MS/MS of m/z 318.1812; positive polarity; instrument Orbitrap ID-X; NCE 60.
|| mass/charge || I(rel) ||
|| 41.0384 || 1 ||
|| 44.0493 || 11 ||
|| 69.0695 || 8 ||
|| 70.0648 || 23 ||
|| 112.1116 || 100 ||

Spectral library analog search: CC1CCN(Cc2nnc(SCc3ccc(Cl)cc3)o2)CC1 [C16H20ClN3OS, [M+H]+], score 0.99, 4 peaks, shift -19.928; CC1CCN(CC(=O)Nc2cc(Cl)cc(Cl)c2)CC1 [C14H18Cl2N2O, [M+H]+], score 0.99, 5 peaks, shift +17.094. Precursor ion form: [M+H]+. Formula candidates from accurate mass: C17H23N3O3 (-0.1 ppm), C15H25F2N3S (+0.6 ppm), C14H27ClF3NO (+1.9 ppm), C10H23N9OS (-2.2 ppm), C14H24FN3O4 (-3.7 ppm); 13 CHNOPSFCl formulas within 5 ppm. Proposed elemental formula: C17H23N3O3. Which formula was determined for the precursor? C17H24N3O3+. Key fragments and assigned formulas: 112.1116 C7H14N+, 70.0648 C4H8N+, 44.0493 C2H6N+. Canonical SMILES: COc1ccc(-c2noc(CN3CCC(C)CC3)n2)cc1OC.
